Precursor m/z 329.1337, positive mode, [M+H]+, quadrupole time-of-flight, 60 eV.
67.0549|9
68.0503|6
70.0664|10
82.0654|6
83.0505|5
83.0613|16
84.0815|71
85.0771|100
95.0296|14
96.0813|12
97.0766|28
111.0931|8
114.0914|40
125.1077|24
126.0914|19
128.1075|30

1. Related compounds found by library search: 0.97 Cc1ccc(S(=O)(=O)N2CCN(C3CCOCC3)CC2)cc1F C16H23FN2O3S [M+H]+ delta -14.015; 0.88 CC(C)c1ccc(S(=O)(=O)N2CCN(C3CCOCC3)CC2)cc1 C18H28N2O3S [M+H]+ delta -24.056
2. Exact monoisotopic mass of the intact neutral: 328.1257
3. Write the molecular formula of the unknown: C15H21FN2O3S
4. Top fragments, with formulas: 128.1075 C7H14NO+, 126.0914 C7H12NO+, 125.1077 C7H13N2+, 114.0914 C6H12NO+, 97.0766 C5H9N2+, 85.0771 C4H9N2+, 84.0815 C5H10N+, 83.0613 C4H7N2+
5. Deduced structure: O1CCC(N2CCN(S(=O)(=O)c3ccc(F)cc3)CC2)CC1
